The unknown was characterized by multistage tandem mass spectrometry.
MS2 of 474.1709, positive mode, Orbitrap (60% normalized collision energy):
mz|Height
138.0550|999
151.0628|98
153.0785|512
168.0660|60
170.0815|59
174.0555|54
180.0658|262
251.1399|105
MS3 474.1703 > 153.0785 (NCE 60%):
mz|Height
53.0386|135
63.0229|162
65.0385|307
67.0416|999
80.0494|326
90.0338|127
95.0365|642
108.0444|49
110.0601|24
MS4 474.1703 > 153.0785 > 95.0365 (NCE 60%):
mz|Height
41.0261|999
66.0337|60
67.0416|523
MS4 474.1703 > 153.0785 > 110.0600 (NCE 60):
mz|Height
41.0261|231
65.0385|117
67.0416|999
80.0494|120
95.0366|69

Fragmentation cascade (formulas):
C23H28N3O6S+ -(C15H17N2O4S)-> C8H11NO2+ -(C3H6O)-> C5H5NO+
C23H28N3O6S+ -(C15H17N2O4S)-> C8H11NO2+ -(C2H3O)-> C6H8NO+
Adduct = [M+H]+
Formula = C23H27N3O6S
Smiles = CCN(CC)C(=O)c1cc(NS(=O)(=O)c2ccc3[nH]c(=O)cc(C)c3c2)c(OC)c(OC)c1
